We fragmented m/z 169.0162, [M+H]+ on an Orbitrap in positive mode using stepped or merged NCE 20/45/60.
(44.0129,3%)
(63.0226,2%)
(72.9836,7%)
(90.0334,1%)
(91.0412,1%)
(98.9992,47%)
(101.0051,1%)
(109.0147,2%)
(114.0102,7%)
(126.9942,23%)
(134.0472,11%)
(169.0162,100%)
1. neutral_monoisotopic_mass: 168.0090
2. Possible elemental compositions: C6H5N2O2P (+0.4 ppm), C7H5ClN2O (-0.7 ppm), C4H8O5S (-1.9 ppm), C5HFN4O2 (+3.4 ppm)
3. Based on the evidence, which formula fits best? C7H5ClN2O
4. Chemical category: Organoheterocyclic compounds / Benzoxazoles
5. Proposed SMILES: Nc1nc2cc(Cl)ccc2o1
6. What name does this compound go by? Zoxazolamine
